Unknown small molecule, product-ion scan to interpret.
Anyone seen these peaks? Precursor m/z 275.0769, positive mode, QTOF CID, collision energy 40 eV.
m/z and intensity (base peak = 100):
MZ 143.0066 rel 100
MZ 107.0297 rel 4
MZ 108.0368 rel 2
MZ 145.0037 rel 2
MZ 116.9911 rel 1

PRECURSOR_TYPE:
[M+H]+
Give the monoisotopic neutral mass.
274.0684
Parent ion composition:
C12H14ClF2N2O+
Which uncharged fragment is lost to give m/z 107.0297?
C5H10ClFN2O
What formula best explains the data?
C12H13ClF2N2O
Unsaturation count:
6
Write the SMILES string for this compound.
NC(=O)C1CC(F)CN1Cc1ccc(Cl)c(F)c1
